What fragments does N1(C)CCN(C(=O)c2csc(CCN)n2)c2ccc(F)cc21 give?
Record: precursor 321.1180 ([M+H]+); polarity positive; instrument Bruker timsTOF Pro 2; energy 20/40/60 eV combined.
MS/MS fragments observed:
98.0064   23, 126.0014   63, 127.0329   39, 155.0279   100, 166.0904   43, 292.0917   39, 321.1183   91
Collision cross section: 170.9
